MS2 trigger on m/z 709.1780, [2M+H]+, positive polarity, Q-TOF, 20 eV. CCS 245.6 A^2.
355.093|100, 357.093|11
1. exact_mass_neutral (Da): 354.0850
2. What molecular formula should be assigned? C16H16F2N2O3S
3. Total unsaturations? 9
